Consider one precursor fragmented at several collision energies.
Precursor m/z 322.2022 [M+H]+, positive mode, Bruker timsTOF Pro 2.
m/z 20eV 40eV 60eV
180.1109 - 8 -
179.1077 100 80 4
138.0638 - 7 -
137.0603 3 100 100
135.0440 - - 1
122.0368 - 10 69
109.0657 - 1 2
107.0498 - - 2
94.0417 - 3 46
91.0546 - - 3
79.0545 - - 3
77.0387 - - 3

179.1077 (C11H15O2+) rules the low-energy spectrum, and 137.0603 (C8H9O2+) rules the high-energy one.
Question: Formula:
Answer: C18H27NO4
Question: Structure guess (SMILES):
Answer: c1cc(OC)c(OCCC)cc1CN1CCOC2(CCOC2)C1
